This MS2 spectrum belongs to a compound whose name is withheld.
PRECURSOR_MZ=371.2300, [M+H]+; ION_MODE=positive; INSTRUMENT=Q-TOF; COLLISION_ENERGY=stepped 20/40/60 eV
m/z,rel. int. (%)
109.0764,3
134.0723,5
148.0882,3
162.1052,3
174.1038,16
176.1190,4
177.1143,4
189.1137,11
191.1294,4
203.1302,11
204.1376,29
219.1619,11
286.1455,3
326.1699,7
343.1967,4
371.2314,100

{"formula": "C18H26N8O", "smiles": "Cc1nc(C(=O)N2CCn3cnnc3C2)nc(N2CCC(N(C)C)C2)c1C"}
